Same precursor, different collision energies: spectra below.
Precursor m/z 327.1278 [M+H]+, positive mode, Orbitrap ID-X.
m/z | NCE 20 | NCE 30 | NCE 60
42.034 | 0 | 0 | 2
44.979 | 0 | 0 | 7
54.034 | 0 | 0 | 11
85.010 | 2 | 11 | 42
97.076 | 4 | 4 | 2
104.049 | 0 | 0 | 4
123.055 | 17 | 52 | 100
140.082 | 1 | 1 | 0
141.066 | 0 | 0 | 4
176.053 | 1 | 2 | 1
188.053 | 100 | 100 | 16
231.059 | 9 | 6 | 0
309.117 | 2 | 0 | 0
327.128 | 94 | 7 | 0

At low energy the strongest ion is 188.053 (C11H10NS+), but at high energy 123.055 (C6H7N2O+) outgrows it.
Exercise: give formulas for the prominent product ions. 188.053 C11H10NS+, 123.055 C6H7N2O+, 54.034 C3H4N+. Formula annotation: C17H18N4OS. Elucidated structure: Cc1cc(C(=O)NCCc2csc(-c3ccccc3)n2)n(C)n1.
